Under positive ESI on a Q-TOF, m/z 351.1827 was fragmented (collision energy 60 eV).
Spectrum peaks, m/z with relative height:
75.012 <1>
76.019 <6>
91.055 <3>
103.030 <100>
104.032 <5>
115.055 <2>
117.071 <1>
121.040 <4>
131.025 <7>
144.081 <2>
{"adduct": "[M+H]+", "formula": "C20H22N4O2", "smiles": "CN(CC1OCCN(C)C1c1ccccc1)C(=O)c1ccc(C#N)cn1", "name": "5-cyano-N-methyl-N-{[(2S,3S)-4-methyl-3-phenylmorpholin-2-yl]methyl}pyridine-2-carboxamide"}
